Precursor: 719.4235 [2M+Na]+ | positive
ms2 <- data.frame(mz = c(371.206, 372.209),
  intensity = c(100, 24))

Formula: C18H28N4O3
Instrument: Bruker timsTOF Pro 2
Collision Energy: stepped 20/40/60 eV
Ccs: 273.9
